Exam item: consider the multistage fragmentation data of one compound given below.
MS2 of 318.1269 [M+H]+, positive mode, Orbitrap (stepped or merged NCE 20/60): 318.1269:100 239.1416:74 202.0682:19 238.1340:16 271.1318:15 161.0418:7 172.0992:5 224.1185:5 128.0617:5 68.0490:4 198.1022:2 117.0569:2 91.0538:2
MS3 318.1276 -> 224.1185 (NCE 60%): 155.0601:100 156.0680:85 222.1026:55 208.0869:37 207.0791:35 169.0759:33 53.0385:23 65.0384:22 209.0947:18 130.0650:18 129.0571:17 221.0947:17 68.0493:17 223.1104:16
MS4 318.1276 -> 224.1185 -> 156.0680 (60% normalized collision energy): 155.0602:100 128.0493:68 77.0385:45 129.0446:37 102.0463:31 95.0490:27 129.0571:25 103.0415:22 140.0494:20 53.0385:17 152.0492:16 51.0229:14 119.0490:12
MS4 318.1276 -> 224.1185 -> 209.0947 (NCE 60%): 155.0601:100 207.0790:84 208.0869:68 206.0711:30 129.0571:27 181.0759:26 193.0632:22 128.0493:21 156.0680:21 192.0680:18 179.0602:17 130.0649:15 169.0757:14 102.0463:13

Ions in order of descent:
C16H20N3O2S+ -(C2H6O2S)-> C14H14N3+ -(CH3)-> C13H11N3+
Formula	C16H19N3O2S
Smiles	CCc1cc(Nc2ccc(S(C)(=O)=O)cc2)nc(C2CC2)n1
